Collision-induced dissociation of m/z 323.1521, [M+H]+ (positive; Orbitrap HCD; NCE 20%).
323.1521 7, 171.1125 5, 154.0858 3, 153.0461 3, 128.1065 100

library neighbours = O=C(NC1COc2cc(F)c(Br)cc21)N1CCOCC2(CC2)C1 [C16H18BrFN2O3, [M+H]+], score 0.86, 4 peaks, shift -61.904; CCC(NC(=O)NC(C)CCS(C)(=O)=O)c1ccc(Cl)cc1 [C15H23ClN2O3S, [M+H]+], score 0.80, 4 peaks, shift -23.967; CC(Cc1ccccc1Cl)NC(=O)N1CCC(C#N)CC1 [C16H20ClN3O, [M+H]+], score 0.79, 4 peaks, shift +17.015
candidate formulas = C17H23ClN2O2 (+0.1 ppm), C14H24ClFN2O3 (-3.5 ppm), C15H27FO2S2 (+3.6 ppm), C11H23F4N2O2P (+4.6 ppm), C9H21F3N4O5 (-4.9 ppm); 19 CHNOPSFCl formulas within 5 ppm
formula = C17H23ClN2O2
fragments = 171.1125 C8H15N2O2+, 154.0858 C8H12NO2+, 153.0461 C9H10Cl+, 128.1065 C7H14NO+
groups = alcohol, urea, benzene ring, pyrrolidine, aryl chloride
smiles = OCC1CC2CCC1N2C(=O)NC(CC)c1ccc(Cl)cc1
